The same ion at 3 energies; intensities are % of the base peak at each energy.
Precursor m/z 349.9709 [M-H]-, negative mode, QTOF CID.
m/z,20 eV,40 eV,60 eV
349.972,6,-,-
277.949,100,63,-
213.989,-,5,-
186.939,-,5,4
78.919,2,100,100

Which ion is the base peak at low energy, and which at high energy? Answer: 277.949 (C8H9BrNO3S-) and 78.919 (Br-), respectively.
FORMULA: C11H14BrNO5S
SMILES: COc1cc(Br)cc(S(=O)(=O)N(C)CCC(=O)O)c1
